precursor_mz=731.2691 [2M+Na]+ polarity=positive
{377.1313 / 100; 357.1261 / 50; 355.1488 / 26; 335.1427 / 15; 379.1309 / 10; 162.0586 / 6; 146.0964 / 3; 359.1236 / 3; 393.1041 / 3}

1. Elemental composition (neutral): C17H23FN2O3S
2. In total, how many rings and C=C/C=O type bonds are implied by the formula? 7
3. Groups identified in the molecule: amide, sulfonamide, benzene ring, piperidine, pyrrolidine
4. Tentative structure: CS(=O)(=O)N1CCCCC1C(=O)N1CCC(F)(c2ccccc2)C1
5. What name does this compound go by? 2-(3-fluoro-3-phenylpyrrolidine-1-carbonyl)-1-methanesulfonylpiperidine
6. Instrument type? Bruker timsTOF Pro 2
7. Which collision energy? 40 eV
8. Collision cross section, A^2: 257.6
